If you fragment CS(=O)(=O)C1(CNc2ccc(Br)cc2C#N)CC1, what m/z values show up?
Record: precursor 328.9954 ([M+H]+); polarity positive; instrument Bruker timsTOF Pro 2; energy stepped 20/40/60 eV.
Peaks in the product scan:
	62.9908,2 CH3OS+
	71.0499,12
	81.0013,46 CH5O2S+
	133.0325,100 C5H9O2S+
	169.0791,3
	237.9742,6
	249.0030,7 C11H10BrN2+
	328.9959,37 C12H14BrN2O2S+
Collision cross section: 164.1
